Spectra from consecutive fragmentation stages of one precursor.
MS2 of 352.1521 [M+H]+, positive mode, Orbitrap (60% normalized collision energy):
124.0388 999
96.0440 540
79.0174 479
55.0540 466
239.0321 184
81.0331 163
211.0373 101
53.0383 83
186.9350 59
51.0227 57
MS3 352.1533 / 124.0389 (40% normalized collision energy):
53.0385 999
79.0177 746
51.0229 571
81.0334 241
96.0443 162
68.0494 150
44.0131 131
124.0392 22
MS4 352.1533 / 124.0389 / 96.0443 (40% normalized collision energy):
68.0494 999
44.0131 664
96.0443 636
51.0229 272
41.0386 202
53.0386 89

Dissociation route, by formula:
C16H22F4NO3+, minus C10H16F4O gives C6H6NO2+, minus CO gives C5H6NO+
formula	C16H21F4NO3
smiles	O=C(NC1CCCCCC1)c1ccc(COCC(F)(F)C(F)F)o1
